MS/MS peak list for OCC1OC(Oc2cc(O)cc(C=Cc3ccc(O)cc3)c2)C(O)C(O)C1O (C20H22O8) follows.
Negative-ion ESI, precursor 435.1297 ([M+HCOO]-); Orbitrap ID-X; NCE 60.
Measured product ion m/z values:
over 30%	227.0705 [C14H11O3-] 185.0601
5 to 30%	143.0498 [C10H7O-] 183.0808 [C13H11O-] 159.0810
up to 5%	157.0653 225.0547 [C14H9O3-] 44.9978 [CHO2-] 182.0732 [C13H10O-]
